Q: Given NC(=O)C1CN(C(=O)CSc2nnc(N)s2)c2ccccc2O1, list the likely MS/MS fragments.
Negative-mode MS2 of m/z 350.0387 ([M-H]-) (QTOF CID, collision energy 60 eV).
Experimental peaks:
66.009(24)
72.976(5) C2HOS-
93.036(8) C6H5O-
97.982(8) C2N3S-
107.062(8)
108.045(27) C6H6NO-
117.046(4) C7H5N2-
118.030(26) C7H4NO-
132.046(14) C8H6NO-
133.039(10) C7H5N2O-
134.061(100) C8H8NO-
159.057(19) C9H7N2O-
